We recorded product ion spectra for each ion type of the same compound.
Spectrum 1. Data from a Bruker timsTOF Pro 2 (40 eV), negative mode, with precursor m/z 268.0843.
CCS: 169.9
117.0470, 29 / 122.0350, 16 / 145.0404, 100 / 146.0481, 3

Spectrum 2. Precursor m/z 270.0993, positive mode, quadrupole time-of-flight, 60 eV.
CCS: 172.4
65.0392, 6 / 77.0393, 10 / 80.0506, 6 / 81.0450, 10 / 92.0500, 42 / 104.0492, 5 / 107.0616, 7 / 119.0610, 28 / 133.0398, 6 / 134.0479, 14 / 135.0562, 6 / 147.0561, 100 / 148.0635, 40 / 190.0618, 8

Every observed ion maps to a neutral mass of 269.0916 from 268.0843 as [M-H]-, 269.0920 from 270.0993 as [M+H]+.
Formula	C13H11N5O2
Fragments	from the [M-H]- precursor, 145.0404 C8H5N2O-, 122.0350 C5H4N3O-, 117.0470 C7H5N2-
Smiles	O=C(NCc1ccc2[nH]c(=O)[nH]c2c1)c1cnccn1
